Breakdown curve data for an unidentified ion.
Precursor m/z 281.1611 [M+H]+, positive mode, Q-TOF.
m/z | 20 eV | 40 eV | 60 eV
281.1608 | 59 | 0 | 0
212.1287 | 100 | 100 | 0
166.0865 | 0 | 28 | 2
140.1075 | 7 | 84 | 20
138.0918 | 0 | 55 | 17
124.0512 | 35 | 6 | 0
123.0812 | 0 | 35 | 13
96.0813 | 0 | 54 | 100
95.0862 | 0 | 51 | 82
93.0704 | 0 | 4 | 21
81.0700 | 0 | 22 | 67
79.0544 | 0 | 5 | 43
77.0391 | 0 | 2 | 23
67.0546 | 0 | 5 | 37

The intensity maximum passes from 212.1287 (C11H18NO3+) at low energy to 96.0813 (C6H10N+) at high energy.
fragments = 212.1287 C11H18NO3+; 166.0865 C9H12NO2+; 140.1075 C8H14NO+; 138.0918 C8H12NO+; 124.0512 C5H6N3O+; 123.0812 C8H11O+; 96.0813 C6H10N+; 95.0862 C7H11+
formula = C13H20N4O3
smiles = O=C(O)CCC1CCCN(C(=O)CCn2cncn2)C1
